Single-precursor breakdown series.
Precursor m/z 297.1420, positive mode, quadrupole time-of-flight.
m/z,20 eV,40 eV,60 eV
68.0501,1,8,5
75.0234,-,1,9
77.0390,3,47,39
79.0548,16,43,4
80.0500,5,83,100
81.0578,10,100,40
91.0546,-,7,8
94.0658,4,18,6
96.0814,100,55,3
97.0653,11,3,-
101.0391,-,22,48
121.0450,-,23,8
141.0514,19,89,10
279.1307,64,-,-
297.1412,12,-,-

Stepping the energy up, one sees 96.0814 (C6H10N+) lose its lead to 80.0500 (C5H6N+).
{"adduct": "[M+H]+", "fragments": "279.1307 C15H17F2N2O+; 141.0514 C8H7F2+; 121.0450 C8H6F+; 101.0391 C8H5+; 97.0653 C6H9O+; 96.0814 C6H10N+; 81.0578 C5H7N+; 80.0500 C5H6N+", "formula": "C15H18F2N2O2", "smiles": "O=C(NCCc1cccc(F)c1F)N1CC(O)(C2CC2)C1"}
